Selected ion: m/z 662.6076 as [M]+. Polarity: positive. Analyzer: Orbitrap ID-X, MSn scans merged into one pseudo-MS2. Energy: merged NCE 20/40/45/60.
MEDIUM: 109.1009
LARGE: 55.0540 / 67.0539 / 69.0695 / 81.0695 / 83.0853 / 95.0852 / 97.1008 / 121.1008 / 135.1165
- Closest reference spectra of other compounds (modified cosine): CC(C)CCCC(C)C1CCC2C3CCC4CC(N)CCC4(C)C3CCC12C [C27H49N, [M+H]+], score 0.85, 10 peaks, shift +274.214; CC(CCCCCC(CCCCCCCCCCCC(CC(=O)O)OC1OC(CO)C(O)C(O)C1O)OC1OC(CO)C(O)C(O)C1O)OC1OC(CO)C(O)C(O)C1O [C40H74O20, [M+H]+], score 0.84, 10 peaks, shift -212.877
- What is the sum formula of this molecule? C42H80NO4+
- Into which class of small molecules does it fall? Lipids and lipid-like molecules > Fatty Acyls > Fatty acid esters
- Suggested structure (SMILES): CCCCCCCCC=CCCCCCCCC(=O)OCC(C[N+](C)(C)C)OC(=O)CCCCCCCC=CCCCCCCCC
